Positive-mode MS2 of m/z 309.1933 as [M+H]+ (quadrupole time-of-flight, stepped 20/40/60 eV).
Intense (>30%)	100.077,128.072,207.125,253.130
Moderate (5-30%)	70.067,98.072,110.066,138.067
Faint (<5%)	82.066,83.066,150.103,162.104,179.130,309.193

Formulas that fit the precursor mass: C12H25FN4O4 (+0.1 ppm), C15H24N4O3 (+3.8 ppm), C13H26F2N4S (+4.5 ppm); 15 CHNOPSFCl formulas within 10 ppm. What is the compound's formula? C15H24N4O3. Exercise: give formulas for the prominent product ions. 253.130 C11H17N4O3+, 128.072 C6H10NO2+, 100.077 C5H10NO+. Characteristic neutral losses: C4H8 (butene) to 253.130. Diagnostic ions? 70.067 = pyrrolinium (proline/pyrrolidine immonium). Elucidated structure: Cc1cc(NC(=O)CN2CCCC2C(=O)O)n(C(C)(C)C)n1. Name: 1-{[(1-tert-butyl-3-methyl-1H-pyrazol-5-yl)carbamoyl]methyl}pyrrolidine-2-carboxylic acid.
